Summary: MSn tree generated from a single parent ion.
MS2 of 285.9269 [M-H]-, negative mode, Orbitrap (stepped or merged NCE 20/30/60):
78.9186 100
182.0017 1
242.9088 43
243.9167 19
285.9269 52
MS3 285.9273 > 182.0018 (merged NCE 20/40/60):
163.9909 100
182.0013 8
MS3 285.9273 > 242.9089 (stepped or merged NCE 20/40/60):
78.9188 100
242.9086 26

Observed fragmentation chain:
C10H6BrClNO2- -(C2H3O)-> C8H3BrClNO-
Neutral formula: C10H7BrClNO2. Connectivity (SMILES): CC(=O)Oc1c[nH]c2ccc(Br)c(Cl)c12.
